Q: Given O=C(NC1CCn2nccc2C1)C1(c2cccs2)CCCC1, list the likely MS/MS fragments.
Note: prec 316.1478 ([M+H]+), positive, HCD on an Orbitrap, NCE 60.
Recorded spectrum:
121.0757:100 [C7H9N2+]  151.0575:11 [C9H11S+]  94.0648:7 [C6H8N+]  97.0103:6 [C5H5S+]  67.0539:3 [C5H7+]  81.0444:3 [C4H5N2+]
